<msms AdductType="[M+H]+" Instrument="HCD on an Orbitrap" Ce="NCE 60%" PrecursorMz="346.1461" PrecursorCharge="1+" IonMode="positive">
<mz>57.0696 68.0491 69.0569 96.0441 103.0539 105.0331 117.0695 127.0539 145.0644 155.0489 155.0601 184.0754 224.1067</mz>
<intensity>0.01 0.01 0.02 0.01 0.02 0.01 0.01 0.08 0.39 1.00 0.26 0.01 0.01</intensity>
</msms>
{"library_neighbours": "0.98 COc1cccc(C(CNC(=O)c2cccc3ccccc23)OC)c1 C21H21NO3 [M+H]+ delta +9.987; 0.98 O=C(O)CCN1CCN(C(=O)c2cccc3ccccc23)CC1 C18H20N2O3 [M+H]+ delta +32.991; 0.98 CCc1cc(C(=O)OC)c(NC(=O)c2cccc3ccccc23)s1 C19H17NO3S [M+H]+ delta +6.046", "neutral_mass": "345.1399", "formula": "C19H23NO3S", "groups": "amide; sulfone; benzene ring; pyrrolidine", "smiles": "O=C(c1ccc2ccccc2c1)N1CCC(S(=O)(=O)C(C)(C)C)C1"}
